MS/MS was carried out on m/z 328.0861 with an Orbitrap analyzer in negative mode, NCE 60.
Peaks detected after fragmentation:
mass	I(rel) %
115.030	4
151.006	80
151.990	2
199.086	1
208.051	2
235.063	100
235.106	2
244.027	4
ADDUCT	[M-H]-
NEUTRAL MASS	329.0931
PRECURSOR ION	C17H15ClN3O2-
FORMULA	C17H16ClN3O2
RDBE	11
GROUPS	amide, benzene ring, pyridine, aryl chloride
SMILES	CCCCC(=O)Nc1ccc(-c2nc3ncccc3o2)c(Cl)c1
NAME	N-(3-chloro-4-[1,3]oxazolo[4,5-b]pyridin-2-ylphenyl)pentanamide
